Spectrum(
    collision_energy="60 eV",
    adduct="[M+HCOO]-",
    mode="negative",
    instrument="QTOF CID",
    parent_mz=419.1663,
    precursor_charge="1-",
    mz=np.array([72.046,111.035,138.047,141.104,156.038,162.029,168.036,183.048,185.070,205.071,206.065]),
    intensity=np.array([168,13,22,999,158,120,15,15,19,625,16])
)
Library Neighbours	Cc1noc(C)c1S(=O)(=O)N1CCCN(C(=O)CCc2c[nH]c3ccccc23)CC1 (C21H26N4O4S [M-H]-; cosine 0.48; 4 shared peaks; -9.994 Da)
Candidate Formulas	C15H21F3N6O2 (+0.8 ppm), C20H24ClFN4 (+2.0 ppm), C12H22F4N6O3 (-2.3 ppm), C13H29F2N4O2PS (-9.6 ppm); 89 CHNOPSFCl formulas within 10 ppm
Formula	C15H21F3N6O2
Fragments	205.071 C7H8F3N4-, 162.029 C5H3F3N3-, 156.038 C6H4F2N3-, 141.104 C7H13N2O-, 72.046 C3H6NO-
Smiles	CNC(=O)C1CCCN(C(=O)NCCNc2nccc(C(F)(F)F)n2)C1
Name	N3-methyl-N1-(2-{[4-(trifluoromethyl)pyrimidin-2-yl]amino}ethyl)piperidine-1,3-dicarboxamide
